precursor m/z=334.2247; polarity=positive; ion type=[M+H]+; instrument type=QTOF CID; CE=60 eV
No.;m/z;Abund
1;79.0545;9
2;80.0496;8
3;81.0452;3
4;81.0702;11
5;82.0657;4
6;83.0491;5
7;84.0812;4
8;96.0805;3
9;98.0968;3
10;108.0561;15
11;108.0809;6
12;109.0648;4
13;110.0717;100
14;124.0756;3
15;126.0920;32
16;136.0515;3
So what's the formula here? C17H27N5O2
Give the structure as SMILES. CC(C)CNC(=O)N1CCCC(CC(=O)N2CCn3nccc32)C1
